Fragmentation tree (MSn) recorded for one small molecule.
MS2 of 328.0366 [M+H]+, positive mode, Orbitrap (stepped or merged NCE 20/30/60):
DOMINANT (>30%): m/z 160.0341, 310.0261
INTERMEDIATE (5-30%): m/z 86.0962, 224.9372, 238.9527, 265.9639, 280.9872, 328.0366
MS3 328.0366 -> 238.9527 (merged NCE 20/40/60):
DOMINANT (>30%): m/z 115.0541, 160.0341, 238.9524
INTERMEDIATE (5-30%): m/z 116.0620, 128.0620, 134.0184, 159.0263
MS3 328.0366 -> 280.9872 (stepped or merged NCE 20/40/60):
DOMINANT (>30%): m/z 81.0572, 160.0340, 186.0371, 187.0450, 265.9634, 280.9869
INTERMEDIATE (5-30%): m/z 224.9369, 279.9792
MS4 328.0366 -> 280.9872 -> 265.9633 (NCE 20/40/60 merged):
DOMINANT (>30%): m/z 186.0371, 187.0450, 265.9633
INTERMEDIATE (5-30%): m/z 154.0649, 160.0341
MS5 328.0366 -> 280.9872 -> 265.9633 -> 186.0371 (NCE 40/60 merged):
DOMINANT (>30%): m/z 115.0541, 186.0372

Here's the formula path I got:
C14H19BrNOS+ -(C4H11NO)-> C10H8BrS+
C14H19BrNOS+ -(C2H7O)-> C12H12BrNS+ -(CH3)-> C11H9BrNS+
1. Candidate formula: C14H18BrNOS
2. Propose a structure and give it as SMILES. CCN(CC)CC(O)c1cc2cc(Br)ccc2s1
